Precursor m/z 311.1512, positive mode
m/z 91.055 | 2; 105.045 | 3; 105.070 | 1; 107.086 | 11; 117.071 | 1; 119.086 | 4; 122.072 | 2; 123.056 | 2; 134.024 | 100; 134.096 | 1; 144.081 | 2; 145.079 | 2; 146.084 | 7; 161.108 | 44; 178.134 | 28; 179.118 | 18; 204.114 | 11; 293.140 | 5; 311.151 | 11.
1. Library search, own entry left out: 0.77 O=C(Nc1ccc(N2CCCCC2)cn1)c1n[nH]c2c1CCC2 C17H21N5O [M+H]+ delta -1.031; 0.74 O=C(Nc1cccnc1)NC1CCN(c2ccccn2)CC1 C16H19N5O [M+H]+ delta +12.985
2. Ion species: [M+H]+
3. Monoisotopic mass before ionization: 310.1430
4. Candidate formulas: C15H23N2O3P (-2.3 ppm), C17H18N4O2 (+3.1 ppm), C13H24ClFN2O3 (-6.5 ppm), C14H19F5N2 (-9.4 ppm); 32 CHNOPSFCl formulas within 10 ppm
5. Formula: C17H18N4O2
6. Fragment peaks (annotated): 204.114 C11H14N3O+, 178.134 C10H16N3+, 161.108 C10H13N2+, 146.084 C9H10N2+, 134.024 C7H4NO2+
7. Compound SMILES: Cc1oc(C#N)cc1C(=O)Nc1ncc2c(n1)CCC(C)(C)C2
8. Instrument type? Bruker timsTOF Pro 2
9. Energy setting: 40 eV
10. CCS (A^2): 181.0
